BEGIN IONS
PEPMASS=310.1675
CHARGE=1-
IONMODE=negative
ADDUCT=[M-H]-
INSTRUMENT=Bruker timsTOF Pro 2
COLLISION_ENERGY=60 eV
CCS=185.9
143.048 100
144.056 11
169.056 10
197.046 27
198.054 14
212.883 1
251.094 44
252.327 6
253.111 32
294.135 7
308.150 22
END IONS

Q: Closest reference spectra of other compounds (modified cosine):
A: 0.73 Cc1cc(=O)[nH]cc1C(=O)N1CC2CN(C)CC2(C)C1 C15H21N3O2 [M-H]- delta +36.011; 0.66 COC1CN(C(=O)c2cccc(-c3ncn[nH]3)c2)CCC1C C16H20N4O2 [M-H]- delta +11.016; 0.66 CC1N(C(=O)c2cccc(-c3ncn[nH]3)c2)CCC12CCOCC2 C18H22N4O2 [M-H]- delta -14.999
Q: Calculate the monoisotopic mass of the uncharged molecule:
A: 311.1746
Q: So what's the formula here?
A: C17H21N5O
Q: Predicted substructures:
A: amide; tertiary amine; benzene ring; pyrrolidine
Q: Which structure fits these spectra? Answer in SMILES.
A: CN1CC2CN(C(=O)c3cccc(-c4ncn[nH]4)c3)CC2(C)C1
